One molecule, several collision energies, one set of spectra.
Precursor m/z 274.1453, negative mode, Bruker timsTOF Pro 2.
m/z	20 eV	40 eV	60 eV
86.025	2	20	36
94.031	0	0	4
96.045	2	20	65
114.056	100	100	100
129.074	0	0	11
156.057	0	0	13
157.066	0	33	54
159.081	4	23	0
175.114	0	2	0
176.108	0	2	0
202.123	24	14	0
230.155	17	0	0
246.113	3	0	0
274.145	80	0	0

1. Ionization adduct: [M-H]-
2. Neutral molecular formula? C16H21NO3
3. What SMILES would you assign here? Cc1ccc(CCC(=O)NC2(C(=O)O)CCC2)c(C)c1
